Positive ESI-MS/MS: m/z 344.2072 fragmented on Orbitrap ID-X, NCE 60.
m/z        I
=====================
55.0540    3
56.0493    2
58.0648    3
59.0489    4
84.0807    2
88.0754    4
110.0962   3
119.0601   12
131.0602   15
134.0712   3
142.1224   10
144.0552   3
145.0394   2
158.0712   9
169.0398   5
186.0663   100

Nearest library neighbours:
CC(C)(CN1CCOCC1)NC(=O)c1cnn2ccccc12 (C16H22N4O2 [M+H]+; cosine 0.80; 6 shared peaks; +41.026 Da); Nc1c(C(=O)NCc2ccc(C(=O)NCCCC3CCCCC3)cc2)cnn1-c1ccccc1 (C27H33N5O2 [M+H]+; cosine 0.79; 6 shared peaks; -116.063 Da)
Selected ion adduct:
[M+H]+
Composition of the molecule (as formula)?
C18H25N5O2
Precursor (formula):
C18H26N5O2+
Annotate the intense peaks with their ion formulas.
186.0663 C10H8N3O+, 169.0398 C10H5N2O+, 158.0712 C9H8N3+, 142.1224 C8H16NO+, 119.0601 C7H7N2+
Hallmark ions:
84.0807 = tetrahydropyridinium (piperidine type)
Structure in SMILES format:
COCCN1CCC(NC(=O)c2cnn(-c3ccccc3)c2N)CC1
